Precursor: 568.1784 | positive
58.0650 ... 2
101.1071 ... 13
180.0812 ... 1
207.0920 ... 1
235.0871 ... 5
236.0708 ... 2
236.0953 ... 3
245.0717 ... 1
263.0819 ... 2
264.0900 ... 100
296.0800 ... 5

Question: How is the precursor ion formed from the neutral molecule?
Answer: [M+H]+
Question: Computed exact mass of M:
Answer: 567.1707
Question: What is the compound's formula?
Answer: C28H30ClN5O4S
Question: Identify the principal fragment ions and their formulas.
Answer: 235.0871 C15H11N2O+, 101.1071 C5H13N2+
Question: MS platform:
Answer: Orbitrap ID-X
Question: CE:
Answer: NCE 60%
